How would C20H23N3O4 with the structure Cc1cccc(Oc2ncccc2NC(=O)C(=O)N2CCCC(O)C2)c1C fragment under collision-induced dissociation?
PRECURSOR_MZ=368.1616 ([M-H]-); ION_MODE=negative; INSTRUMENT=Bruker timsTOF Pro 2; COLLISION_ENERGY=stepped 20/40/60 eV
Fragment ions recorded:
strong (>30%): 368.1619 [C20H22N3O4-] 213.1037 [C13H13N2O-] 121.0662 [C8H9O-]
medium (5-30%): 239.0829 [C14H11N2O2-] 108.0331 [C5H4N2O-] 98.0617 [C5H8NO-] 80.0511 [C5H6N-]
weak (<5%): 100.0774 [C5H10NO-]
CCS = 187.4
